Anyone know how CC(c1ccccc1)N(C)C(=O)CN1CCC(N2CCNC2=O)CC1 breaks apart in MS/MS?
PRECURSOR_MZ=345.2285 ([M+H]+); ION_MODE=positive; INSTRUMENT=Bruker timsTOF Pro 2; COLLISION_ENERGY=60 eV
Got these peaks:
HIGH (above 30% of base peak):
105.071 [C8H9+]; 139.088 [C7H11N2O+]
MID (5-30%):
77.039 [C6H5+]; 79.055 [C6H7+]; 85.040 [C3H5N2O+]; 96.082 [C6H10N+]; 103.055 [C8H7+]; 125.072 [C6H9N2O+]
CCS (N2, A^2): 187.3
